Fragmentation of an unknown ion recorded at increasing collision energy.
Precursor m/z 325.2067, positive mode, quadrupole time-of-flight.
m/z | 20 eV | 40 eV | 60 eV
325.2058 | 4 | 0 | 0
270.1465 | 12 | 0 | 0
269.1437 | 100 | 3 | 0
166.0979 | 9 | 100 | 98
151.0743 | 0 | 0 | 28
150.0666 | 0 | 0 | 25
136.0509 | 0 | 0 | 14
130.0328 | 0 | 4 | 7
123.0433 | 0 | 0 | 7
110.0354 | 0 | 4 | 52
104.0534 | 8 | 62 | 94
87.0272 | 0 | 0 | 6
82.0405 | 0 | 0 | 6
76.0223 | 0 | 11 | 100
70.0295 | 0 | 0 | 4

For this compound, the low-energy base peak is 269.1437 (C12H21N4OS+) and the high-energy base peak is 76.0223 (C2H6NS+).
By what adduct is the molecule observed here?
[M+H]+
What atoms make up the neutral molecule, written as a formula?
C16H28N4OS
Identify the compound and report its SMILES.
CC(C)(C)c1cc(NC(=O)N2CCSCC2)n(C(C)(C)C)n1
